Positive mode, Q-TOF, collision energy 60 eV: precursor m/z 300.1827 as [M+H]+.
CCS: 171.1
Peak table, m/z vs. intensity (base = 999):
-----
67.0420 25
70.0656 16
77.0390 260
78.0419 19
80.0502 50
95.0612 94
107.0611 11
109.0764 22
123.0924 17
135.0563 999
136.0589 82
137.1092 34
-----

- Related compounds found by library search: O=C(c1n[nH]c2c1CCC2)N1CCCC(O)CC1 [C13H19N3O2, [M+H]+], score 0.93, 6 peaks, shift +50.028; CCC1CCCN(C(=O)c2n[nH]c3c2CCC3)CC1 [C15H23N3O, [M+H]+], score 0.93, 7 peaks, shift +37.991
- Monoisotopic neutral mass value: 299.1746
- Possible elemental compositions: C16H21N5O (+2.7 ppm), C12H26FNO6 (+3.4 ppm), C12H27ClFN3O2 (-7.2 ppm); 15 CHNOPSFCl formulas within 10 ppm
- Formula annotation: C16H21N5O
- Which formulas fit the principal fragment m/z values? 137.1092 C8H13N2+; 135.0563 C7H7N2O+; 95.0612 C5H7N2+; 80.0502 C5H6N+
- Calc. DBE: 9
- Report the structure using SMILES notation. Cn1nccc1C1CCCN(C(=O)c2n[nH]c3c2CCC3)C1
